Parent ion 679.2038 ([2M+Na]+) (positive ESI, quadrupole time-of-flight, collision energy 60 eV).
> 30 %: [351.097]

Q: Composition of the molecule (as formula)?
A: C12H19F3N2O3S
